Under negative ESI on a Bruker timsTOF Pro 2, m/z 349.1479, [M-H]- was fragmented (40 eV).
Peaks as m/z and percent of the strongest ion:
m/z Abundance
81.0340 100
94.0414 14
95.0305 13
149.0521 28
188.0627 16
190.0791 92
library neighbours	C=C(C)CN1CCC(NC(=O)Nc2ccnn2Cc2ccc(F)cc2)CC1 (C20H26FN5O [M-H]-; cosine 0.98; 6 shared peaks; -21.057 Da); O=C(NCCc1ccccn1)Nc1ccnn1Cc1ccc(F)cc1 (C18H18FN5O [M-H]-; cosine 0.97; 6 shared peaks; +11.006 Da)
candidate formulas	C19H26O4S (0.0 ppm), C13H25F3O7 (-0.2 ppm), C12H21ClF2N8 (+1.7 ppm), C20H19FN4O (+2.5 ppm); 61 CHNOPSFCl formulas within 10 ppm
formula	C20H19FN4O
groups	urea, benzene ring, pyrazole, aryl fluoride
smiles	c12ccccc1CC(NC(=O)Nc1ccnn1Cc1ccc(F)cc1)C2
name	1-(2,3-dihydro-1H-inden-2-yl)-3-{1-[(4-fluorophenyl)methyl]-1H-pyrazol-5-yl}urea
